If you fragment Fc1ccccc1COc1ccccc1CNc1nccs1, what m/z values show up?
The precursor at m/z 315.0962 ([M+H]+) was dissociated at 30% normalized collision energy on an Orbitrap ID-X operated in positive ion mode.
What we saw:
109.044 Th / 100 (C7H6F+)
215.087 Th / 36 (C14H12FO+)
113.016 Th / 8 (C4H5N2S+)
209.054 Th / 7
101.016 Th / 6 (C3H5N2S+)
187.092 Th / 2 (C13H12F+)
